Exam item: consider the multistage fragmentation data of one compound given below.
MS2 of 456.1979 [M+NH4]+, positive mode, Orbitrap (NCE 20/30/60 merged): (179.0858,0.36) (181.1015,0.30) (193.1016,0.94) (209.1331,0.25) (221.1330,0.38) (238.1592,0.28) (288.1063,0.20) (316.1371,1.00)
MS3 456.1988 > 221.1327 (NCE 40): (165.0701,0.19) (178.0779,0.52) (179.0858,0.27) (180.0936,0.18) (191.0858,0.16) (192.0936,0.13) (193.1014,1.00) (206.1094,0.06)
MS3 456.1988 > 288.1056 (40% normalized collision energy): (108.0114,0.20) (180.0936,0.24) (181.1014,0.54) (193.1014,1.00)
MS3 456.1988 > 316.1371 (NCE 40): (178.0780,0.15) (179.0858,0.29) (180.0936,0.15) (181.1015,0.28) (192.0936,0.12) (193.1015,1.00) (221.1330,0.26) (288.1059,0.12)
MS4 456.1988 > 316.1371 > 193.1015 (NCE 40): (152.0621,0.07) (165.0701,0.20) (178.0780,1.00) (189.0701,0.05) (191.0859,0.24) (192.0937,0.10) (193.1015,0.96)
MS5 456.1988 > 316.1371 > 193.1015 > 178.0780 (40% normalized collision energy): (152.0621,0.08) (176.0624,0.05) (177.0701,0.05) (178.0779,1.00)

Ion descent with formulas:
C21H34N3O4S2+ -(C4H17N3O4S2)-> C17H17+
C21H34N3O4S2+ -(C5H16N2O2S)-> C16H18NO2S+
C21H34N3O4S2+ -(C3H12N2O2S)-> C18H22NO2S+ -(C3H9NO2S)-> C15H13+ -(CH3)-> C14H10+
Formula	C21H30N2O4S2
Smiles	CC(CNS(=O)(=O)C(C)C)c1ccc(-c2ccc(CCNS(C)(=O)=O)cc2)cc1
Name	Mibampator
